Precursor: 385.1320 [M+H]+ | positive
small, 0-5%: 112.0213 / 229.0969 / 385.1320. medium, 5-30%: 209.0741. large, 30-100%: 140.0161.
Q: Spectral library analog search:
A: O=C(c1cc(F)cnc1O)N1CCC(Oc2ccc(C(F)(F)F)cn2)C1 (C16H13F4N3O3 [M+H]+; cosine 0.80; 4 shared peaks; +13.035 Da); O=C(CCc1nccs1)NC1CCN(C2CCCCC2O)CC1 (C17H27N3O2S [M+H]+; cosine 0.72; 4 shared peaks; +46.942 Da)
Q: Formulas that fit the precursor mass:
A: C15H24F3N2O2PS (-0.3 ppm), C10H24Cl2F2N6O3 (-2.0 ppm), C19H20N4O3S (-2.3 ppm), C18H25Cl2F3O (+3.3 ppm), C13H26Cl2N6OS (-4.8 ppm); 67 CHNOPSFCl formulas within 5 ppm
Q: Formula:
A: C19H20N4O3S
Q: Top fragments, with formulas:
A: 229.0969 C13H13N2O2+; 209.0741 C10H13N2OS+; 140.0161 C6H6NOS+
Q: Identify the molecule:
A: 5-[1-(2,4-DIMETHYL-1,3-THIAZOLE-5-CARBONYL)PYRROLIDIN-2-YL]-3-(4-METHOXYPHENYL)-1,2,4-OXADIAZOLE
Q: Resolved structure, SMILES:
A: C(=O)(c1sc(C)nc1C)N1CCCC1c1nc(-c2ccc(OC)cc2)no1
Q: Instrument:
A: Orbitrap ID-X
Q: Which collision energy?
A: NCE 30%
